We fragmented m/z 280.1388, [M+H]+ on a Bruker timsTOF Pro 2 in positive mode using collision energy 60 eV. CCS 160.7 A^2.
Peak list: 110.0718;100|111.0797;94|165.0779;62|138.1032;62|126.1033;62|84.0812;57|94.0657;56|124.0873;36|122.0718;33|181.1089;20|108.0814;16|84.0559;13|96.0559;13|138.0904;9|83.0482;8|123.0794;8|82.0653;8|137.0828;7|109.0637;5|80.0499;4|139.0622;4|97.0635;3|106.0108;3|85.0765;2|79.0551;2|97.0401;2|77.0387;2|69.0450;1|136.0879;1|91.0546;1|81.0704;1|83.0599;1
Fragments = 165.0779 C7H9N4O+, 126.1033 C6H12N3+, 110.0718 C5H8N3+
Formula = C10H16F3N5O
Smiles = CC(C)c1nnc(CNC(=O)NCC(F)(F)F)n1C
